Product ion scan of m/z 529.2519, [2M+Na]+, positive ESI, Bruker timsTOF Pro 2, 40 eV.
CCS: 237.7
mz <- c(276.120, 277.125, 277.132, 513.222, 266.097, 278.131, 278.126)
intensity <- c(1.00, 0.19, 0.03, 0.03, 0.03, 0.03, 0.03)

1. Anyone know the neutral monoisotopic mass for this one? 253.1314
2. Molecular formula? C13H19NO4
3. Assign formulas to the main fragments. 276.120 C13H19NNaO4+
